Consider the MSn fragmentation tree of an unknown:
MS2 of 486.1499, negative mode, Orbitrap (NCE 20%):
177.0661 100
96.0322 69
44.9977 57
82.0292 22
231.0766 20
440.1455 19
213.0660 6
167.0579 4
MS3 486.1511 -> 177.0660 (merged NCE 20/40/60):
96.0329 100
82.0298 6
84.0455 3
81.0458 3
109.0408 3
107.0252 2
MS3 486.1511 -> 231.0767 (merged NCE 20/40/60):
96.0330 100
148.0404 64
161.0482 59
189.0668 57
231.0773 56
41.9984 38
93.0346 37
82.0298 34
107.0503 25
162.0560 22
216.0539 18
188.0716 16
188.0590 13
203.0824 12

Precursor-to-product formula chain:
C23H24N3O9- -(C14H15NO7)-> C9H9N2O2-
C23H24N3O9- -(C11H13NO6)-> C12H11N2O3-
{"adduct": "[M+HCOO]-", "formula": "C22H23N3O7", "smiles": "COc1cc(NC(=O)C2C3C=CC4(CN(c5cc(C)on5)C(=O)C24)O3)cc(OC)c1OC"}
